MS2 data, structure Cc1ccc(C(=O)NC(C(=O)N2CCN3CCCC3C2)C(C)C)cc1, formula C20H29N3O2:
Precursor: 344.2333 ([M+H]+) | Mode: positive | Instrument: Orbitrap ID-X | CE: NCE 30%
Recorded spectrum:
m/z 112.0754, int 35 / 119.0489, int 380 / 127.1226, int 1000 / 140.1067, int 58 / 190.1226, int 346 / 205.1223, int 26 / 218.1176, int 45.
